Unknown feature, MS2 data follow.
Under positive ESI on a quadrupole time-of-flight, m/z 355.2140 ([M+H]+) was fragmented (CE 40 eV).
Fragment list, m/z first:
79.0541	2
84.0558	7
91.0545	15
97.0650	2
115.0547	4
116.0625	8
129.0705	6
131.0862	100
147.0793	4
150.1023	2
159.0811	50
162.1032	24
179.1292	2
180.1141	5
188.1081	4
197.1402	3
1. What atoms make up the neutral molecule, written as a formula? C20H26N4O2
2. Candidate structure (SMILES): Cc1ccc(C2CC2)c(C(=O)NCC2CC(c3nncn3C)CC2O)c1
